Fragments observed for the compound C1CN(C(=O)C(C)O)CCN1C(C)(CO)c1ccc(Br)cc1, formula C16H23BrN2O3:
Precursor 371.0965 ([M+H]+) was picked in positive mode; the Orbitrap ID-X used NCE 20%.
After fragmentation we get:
abundant (> 30 %) at m/z 159.1125.
less abundant (5–30 %) at m/z 212.9910 87.0914.
low abundance (≤ 5 %) at m/z 91.0540.
